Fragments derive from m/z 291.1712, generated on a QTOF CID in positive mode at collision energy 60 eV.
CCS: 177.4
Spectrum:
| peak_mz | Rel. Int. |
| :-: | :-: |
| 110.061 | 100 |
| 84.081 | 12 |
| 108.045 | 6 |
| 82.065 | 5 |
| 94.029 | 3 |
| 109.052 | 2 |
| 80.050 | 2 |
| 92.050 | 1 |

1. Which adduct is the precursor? [M+H]+
2. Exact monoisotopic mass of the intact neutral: 290.1630
3. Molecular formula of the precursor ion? C16H23N2O3+
4. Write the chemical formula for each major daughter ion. 110.061 C6H8NO+, 108.045 C6H6NO+, 94.029 C5H4NO+, 84.081 C5H10N+, 82.065 C5H8N+
5. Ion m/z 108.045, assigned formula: C6H6NO+
6. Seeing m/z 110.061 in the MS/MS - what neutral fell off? C10H15NO2
7. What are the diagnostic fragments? 84.081 = tetrahydropyridinium (piperidine type)
8. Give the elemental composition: C16H22N2O3
9. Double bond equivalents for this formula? 7
10. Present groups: amide, pyridine, piperidine
11. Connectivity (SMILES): Cc1cnccc1OC1CCN(C(=O)C2CCOC2)CC1
